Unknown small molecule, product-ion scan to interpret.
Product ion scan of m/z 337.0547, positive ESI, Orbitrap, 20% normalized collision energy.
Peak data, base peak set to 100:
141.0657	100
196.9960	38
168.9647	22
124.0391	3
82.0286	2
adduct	[M+H]+
formula	C15H17BrN2O2
smiles	Cc1noc(C)c1C(=O)NC(C)(C)c1ccccc1Br
